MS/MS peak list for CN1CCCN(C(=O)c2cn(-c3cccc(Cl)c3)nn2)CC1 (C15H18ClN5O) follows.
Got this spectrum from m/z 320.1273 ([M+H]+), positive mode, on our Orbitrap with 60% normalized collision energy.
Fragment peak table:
58.0648  18
70.0284  10
70.0648  18
113.0706  14
117.0570  16
145.0520  11
178.0054  19
180.0211  100
